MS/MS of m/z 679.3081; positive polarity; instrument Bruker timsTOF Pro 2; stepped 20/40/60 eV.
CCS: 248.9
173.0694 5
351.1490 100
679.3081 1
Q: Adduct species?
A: [2M+Na]+
Q: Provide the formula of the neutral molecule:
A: C19H21FN2O2
Q: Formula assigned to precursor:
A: C38H42F2N4NaO4+
Q: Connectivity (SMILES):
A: CC(CC(=O)N1CCCc2cc[nH]c(=O)c21)Cc1cccc(F)c1
